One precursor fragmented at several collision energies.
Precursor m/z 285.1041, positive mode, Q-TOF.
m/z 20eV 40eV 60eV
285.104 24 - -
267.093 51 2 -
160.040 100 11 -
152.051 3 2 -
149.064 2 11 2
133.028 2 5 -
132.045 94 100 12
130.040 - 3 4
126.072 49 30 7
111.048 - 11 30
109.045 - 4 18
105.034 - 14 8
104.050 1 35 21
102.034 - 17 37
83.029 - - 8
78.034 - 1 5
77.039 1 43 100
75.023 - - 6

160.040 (C9H6NO2+) is most intense at low collision energy but is overtaken by 77.039 (C6H5+) at high collision energy.
1. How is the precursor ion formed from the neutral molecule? [M+H]+
2. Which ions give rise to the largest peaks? 267.093 C16H12FN2O+, 160.040 C9H6NO2+, 149.064 C9H8FN+, 132.045 C8H6NO+, 126.072 C7H9FN+, 111.048 C6H6FN+, 109.045 C7H6F+, 104.050 C7H6N+
3. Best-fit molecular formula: C16H13FN2O2
4. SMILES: c1(CC(=O)Nc2ccc(C)c(F)c2)noc2ccccc12
